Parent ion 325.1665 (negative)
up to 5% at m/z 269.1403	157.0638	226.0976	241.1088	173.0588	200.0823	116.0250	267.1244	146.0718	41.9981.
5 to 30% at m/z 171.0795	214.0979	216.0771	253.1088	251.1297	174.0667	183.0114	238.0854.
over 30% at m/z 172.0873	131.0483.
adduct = [M-H]-
candidate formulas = C18H22N4O2 (-1.5 ppm), C13H22F4N4O (+2.5 ppm), C13H25F3N4S (-4.4 ppm); 17 CHNOPSFCl formulas within 5 ppm
formula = C18H22N4O2
precursor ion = C18H21N4O2-
fragments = 216.0771 C11H10N3O2-, 214.0979 C12H12N3O-, 172.0873 C10H10N3-, 171.0795 C10H9N3-, 131.0483 C7H5N3-
smiles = c1(CC2CC2)nc2nccc(C(=O)N3CCOCC34CCC4)c2[nH]1
instrument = Orbitrap ID-X
collision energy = 60% (normalized)
